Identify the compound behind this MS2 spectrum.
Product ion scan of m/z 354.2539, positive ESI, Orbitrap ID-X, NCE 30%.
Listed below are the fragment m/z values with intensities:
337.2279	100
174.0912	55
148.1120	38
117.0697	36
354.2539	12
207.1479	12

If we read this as [M+H]+, the neutral should be 354.2539 - 1.0073 = 353.2466 Da.
8 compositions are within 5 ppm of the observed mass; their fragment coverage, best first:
C22H31N3O -0.3 ppm, 95%
C19H32FN3O2 -3.5 ppm, 72%
C20H36NO2P -4.9 ppm, 72%
C14H33ClFN7 -1.1 ppm, 64%
C12H29F2N9O +0.9 ppm, 46%
With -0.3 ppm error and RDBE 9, C22H31N3O fits the fragments better than the alternatives.
Can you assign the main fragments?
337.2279 C22H29N2O+, loss of ammonia (H3N)
174.0912 C11H12NO+, loss of C11H20N2
148.1120 C10H14N+, loss of C12H18N2O
117.0697 C9H9+, loss of C13H23N3O
Likely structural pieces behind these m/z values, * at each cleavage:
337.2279 *C1(CNC(=O)N(C)C2Cc3ccccc3C2)C2CC3CC(C2)CC1C3
174.0912 *C(=O)N(C)C1Cc2ccccc2C1
117.0697 *C1Cc2ccccc2C1
Note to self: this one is CN(C(=O)NCC1(N)C2CC3CC(C2)CC1C3)C1Cc2ccccc2C1, C22H31N3O.
